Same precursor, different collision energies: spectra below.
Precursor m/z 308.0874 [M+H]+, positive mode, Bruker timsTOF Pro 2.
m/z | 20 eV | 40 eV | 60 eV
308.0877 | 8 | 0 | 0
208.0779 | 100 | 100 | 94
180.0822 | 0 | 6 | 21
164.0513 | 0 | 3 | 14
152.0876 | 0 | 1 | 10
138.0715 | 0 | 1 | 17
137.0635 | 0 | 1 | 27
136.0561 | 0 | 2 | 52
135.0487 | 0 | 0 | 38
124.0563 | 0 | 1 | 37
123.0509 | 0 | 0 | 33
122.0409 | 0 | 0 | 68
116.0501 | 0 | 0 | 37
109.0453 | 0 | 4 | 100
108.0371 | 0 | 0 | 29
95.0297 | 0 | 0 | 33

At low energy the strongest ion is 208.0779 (C11H11FNO2+), but at high energy 109.0453 (C7H6F+) outgrows it.
Question: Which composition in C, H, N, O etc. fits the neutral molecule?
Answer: C14H14FN3O2S
Question: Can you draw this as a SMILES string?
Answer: O=C(Nc1nccs1)c1ccc(N2CCOCC2)c(F)c1
